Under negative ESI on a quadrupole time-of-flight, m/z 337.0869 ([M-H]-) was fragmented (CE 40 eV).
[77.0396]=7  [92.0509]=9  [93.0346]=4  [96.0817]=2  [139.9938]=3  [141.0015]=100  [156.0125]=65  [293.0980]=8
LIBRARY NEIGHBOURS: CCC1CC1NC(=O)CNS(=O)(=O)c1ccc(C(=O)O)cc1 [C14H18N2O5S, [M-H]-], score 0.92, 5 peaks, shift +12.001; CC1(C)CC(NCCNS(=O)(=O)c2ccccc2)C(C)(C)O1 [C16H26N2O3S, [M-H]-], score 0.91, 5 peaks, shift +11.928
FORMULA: C15H18N2O5S
FRAGMENTS: 293.0980 C14H17N2O3S-; 156.0125 C6H6NO2S-; 141.0015 C6H5O2S-; 92.0509 C6H6N-; 77.0396 C6H5-
GROUPS: carboxylic acid; amide; sulfonamide; benzene ring
SMILES: CC1=CCCN(C(=O)CNS(=O)(=O)c2ccc(C(=O)O)cc2)C1
